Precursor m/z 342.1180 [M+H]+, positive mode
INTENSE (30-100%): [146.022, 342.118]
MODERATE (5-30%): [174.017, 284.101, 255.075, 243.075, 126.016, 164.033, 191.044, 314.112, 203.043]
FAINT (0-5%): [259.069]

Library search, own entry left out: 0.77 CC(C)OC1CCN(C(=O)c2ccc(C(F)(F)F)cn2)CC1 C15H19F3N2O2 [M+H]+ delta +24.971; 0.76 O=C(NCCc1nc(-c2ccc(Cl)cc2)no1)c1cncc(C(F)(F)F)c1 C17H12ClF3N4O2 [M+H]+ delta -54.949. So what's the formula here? C14H14F3N5O2. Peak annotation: 255.075 C12H10F3N2O+, 243.075 C11H10F3N2O+, 191.044 C7H6F3N2O+, 174.017 C7H3F3NO+, 146.022 C6H3F3N+. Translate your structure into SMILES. O=C(c1ccc(C(F)(F)F)cn1)N1CCC(O)(Cn2ccnn2)C1. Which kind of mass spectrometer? Bruker timsTOF Pro 2. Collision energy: 20/40/60 eV combined. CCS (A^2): 168.1.
